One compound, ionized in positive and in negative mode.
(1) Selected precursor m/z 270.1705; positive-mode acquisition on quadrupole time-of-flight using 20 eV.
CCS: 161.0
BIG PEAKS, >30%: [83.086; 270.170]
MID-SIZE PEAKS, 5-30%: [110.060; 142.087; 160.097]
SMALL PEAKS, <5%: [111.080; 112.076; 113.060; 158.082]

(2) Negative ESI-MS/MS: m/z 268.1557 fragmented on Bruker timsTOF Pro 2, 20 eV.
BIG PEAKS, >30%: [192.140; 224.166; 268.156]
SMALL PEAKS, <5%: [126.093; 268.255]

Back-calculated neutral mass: 269.1632 from 270.1705 as [M+H]+, 269.1630 from 268.1557 as [M-H]-.
formula: C14H23NO4
fragments: from the [M-H]- precursor, 224.166 C13H22NO2-, 192.140 C12H18NO-, 126.093 C7H12NO-
smiles: COCC1(C(=O)O)CCN(C(=O)C2(C)CCCC2)C1
